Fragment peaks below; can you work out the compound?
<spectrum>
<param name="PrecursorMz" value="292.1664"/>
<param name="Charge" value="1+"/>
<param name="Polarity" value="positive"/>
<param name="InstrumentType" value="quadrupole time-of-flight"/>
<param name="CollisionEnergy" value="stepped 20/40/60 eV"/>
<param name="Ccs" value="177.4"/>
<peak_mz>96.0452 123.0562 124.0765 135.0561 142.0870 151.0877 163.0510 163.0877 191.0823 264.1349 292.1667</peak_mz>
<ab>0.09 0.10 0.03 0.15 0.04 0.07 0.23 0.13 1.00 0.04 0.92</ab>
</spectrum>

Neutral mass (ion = [M+H]+): 292.1664 - 1.0073 = 291.1591 Da.
15 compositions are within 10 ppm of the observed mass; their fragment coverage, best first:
C15H21N3O3 +2.9 ppm, 98%
C8H18FN9O2 +8.2 ppm, 80%
C10H22ClN7O +5.8 ppm, 74%
C9H22N7O2P +6.4 ppm, 73%
C8H21N9OS +0.5 ppm, 15%
Final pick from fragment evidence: C15H21N3O3, at +2.9 ppm, RDBE 7.
Assign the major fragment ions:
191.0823 C10H11N2O2+, loss of C5H11NO
163.0877 C9H11N2O+, loss of C6H11NO2
163.0510 C8H7N2O2+, loss of C7H15NO
151.0877 C8H11N2O+, loss of C7H11NO2
135.0561 C7H7N2O+, loss of C8H15NO2
123.0562 C6H7N2O+, loss of C9H15NO2
96.0452 C5H6NO+, loss of C10H16N2O2
Structural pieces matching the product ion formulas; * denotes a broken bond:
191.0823 *C(=O)Cn1cnc(C2CCC2)cc1=O
163.0877 *Cn1cnc(C2CCC2)cc1=O
151.0877 *n1cnc(C2CCC2)cc1=O
Record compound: 2-(4-cyclobutyl-6-oxo-1,6-dihydropyrimidin-1-yl)-N-[(oxolan-2-yl)methyl]acetamide [C15H21N3O3] O=C(Cn1cnc(C2CCC2)cc1=O)NCC1CCCO1
